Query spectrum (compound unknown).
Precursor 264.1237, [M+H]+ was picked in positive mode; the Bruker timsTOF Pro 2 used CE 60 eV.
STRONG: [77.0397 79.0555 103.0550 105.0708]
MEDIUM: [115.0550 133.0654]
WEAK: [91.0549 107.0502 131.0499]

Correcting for [M+H]+, the parent compound comes out at 264.1237 - 1.0073 = 263.1164 Da.
formula_candidates=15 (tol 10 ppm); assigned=C14H17NO4; error=+2.5 ppm; rdbe=7
Candidate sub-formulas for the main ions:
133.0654 C9H9O+, loss of C5H9NO3
115.0550 C9H7+, loss of C5H11NO4
105.0708 C8H9+, loss of C6H9NO4
103.0550 C8H7+, loss of C6H11NO4
91.0549 C7H7+, loss of C7H11NO4; benzyl/tropylium
79.0555 C6H7+, loss of C8H11NO4
77.0397 C6H5+, loss of C8H13NO4; phenyl
Best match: CCN(CC(=O)O)C(=O)C1CCOc2ccccc21 [C14H17NO4]
